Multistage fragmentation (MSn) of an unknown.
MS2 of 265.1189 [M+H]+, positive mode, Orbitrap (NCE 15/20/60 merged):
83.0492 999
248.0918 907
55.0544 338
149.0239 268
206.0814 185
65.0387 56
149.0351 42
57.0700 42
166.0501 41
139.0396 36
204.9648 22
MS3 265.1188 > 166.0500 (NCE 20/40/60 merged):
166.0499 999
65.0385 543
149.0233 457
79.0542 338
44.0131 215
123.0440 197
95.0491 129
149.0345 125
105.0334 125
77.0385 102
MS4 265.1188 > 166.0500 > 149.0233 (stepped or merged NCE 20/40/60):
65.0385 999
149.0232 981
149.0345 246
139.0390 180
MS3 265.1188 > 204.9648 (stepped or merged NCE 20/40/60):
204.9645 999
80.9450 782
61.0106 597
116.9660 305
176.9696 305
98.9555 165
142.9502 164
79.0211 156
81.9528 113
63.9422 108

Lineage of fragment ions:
C13H17N2O4+ -(C5H9NO)-> C8H8NO3+ -(H3N)-> C8H5O3+
{"formula": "C13H16N2O4", "smiles": "CC(C)(CC(N)=O)NC(=O)c1ccc(C(=O)O)cc1"}
